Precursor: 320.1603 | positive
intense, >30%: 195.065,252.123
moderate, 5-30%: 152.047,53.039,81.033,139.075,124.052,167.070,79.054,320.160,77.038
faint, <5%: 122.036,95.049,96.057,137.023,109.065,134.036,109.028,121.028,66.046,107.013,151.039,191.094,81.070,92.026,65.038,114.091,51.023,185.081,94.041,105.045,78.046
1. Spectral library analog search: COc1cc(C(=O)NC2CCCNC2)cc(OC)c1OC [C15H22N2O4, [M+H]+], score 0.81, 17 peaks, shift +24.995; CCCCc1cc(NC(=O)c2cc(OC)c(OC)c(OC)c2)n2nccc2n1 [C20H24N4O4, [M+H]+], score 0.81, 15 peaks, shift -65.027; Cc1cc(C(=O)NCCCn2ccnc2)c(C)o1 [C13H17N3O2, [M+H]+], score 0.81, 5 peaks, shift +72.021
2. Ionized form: [M+H]+
3. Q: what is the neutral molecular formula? C16H21N3O4
4. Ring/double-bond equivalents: 8
5. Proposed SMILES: COc1cc(C(=O)NCCCn2ccnc2)cc(OC)c1OC
6. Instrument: Orbitrap ID-X, MSn scans merged into one pseudo-MS2
7. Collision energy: stepped or merged NCE 20/30/40/60
